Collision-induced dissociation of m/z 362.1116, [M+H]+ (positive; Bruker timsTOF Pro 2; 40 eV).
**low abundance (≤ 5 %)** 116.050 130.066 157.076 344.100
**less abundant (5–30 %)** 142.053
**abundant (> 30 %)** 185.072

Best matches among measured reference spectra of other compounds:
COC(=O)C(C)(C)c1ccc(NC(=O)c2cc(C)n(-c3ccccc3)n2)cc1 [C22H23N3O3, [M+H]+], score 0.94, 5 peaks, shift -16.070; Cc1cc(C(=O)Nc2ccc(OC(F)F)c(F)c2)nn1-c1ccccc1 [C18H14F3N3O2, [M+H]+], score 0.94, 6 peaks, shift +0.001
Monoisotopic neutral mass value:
361.1038
From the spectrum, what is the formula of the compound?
C18H14F3N3O2
Give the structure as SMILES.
Cc1cc(C(=O)Nc2ccc(OC(F)(F)F)cc2)nn1-c1ccccc1
